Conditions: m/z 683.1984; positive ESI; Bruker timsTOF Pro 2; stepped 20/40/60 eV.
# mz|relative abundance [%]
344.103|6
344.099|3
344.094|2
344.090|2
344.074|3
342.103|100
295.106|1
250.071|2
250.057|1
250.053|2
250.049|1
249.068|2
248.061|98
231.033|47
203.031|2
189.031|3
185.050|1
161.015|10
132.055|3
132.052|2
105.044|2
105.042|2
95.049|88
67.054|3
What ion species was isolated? [2M+H]+. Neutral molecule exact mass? 341.0946. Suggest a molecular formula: C16H15N5O2S. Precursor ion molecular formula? C32H31N10O4S2+. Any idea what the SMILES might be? CC(NC(=O)CSc1nnc2[nH]c3ccccc3n12)c1ccco1.
